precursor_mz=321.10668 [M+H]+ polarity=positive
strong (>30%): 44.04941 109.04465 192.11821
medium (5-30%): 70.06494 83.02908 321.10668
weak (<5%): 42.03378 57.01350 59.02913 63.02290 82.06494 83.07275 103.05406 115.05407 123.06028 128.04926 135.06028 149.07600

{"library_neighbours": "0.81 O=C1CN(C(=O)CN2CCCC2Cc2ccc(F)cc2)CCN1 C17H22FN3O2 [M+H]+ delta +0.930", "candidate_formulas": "C16H17FN2O2S (-0.2 ppm), C14H11F3N6 (-1.0 ppm), C14H19F2O4P (+1.6 ppm); 33 CHNOPSFCl formulas within 5 ppm", "formula": "C16H17FN2O2S", "smiles": "O=C(O)c1csc(CN2CCCC2Cc2ccc(F)cc2)n1", "instrument": "Orbitrap ID-X, MSn scans merged into one pseudo-MS2", "collision_energy": "NCE 20/30/40/60 merged"}
